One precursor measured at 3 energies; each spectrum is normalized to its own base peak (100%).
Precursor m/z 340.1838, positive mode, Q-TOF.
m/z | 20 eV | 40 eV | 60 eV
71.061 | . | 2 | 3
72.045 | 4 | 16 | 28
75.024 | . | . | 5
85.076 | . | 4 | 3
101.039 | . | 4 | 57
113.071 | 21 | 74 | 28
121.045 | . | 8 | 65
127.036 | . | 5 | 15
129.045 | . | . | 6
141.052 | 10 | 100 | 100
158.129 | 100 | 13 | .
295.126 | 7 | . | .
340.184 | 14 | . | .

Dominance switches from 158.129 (C7H16N3O+) to 141.052 (C8H7F2+) across the collision energy range.
1. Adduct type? [M+H]+
2. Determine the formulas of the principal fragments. 158.129 C7H16N3O+, 141.052 C8H7F2+, 127.036 C7H5F2+, 121.045 C8H6F+, 113.071 C5H9N2O+, 101.039 C8H5+, 72.045 C3H6NO+
3. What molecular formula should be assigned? C17H23F2N3O2
4. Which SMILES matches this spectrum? CC(CC(=O)N1CCN(C(=O)N(C)C)CC1)c1ccc(F)cc1F
